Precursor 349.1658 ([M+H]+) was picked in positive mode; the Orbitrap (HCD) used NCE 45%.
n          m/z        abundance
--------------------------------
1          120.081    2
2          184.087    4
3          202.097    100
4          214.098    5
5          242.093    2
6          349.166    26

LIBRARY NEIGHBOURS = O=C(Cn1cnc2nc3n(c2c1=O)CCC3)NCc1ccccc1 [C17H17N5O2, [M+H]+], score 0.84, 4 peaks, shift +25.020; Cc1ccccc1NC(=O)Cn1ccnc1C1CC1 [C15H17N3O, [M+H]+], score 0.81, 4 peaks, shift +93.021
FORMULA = C20H20N4O2
PRECURSOR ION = C20H21N4O2+
SMILES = CCc1cc(=O)n(CC(=O)Nc2ccccc2C)c(-c2ccncc2)n1
